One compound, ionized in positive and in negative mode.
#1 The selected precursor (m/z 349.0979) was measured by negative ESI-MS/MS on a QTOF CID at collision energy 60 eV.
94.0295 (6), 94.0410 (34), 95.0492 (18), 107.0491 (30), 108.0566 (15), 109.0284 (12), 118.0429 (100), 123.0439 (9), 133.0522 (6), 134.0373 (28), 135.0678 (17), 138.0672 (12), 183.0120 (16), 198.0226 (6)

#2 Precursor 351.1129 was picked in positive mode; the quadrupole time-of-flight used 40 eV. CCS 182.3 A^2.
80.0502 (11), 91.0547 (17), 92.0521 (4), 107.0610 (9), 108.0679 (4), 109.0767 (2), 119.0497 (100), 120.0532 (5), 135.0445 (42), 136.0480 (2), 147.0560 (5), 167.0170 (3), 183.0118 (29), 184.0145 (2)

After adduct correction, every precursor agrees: 350.1052 from 349.0979 as [M-H]-; 350.1056 from 351.1129 as [M+H]+.
{"formula": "C15H18N4O4S", "fragments": "from the [M-H]- precursor, 183.0120 C8H7O3S-; 135.0678 C6H7N4-; 134.0373 C6H4N3O-; 107.0491 C7H7O-; 94.0410 C4H4N3-", "smiles": "C1COc2ccc(S(=O)(=O)N3CC(OC)C(c4c[nH]nn4)C3)cc21", "name": "4-[(3S,4S)-1-(2,3-dihydro-1-benzofuran-5-sulfonyl)-4-methoxypyrrolidin-3-yl]-1H-1,2,3-triazole"}
